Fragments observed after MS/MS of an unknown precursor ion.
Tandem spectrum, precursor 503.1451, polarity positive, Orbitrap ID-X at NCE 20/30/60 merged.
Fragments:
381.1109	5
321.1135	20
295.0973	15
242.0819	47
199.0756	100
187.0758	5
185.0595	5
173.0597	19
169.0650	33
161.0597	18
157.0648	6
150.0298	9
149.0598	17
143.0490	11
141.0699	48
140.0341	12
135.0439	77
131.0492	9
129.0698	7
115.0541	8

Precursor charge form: [M+H-H2O]+. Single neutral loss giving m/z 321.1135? C7H6N2O4. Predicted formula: C27H24N2O9. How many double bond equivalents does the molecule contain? 17. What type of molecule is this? Benzodioxoles. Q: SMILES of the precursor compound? O=C(Oc1ccc([N+](=O)[O-])cc1)N1CCC(C(O)(c2ccc3c(c2)OCO3)c2ccc3c(c2)OCO3)CC1.
